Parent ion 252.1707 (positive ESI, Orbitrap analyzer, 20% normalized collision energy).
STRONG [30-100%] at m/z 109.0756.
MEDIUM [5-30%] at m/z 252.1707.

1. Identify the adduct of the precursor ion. [M+H]+
2. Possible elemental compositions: C13H21N3O2 (+0.2 ppm), C8H22ClN7 (+3.6 ppm), C10H22FN3O3 (-4.4 ppm)
3. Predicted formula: C13H21N3O2
4. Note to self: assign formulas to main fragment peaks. 109.0756 C6H9N2+
5. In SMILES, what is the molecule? Cc1cc(CN2CCC(CCC(=O)O)C2)n(C)n1
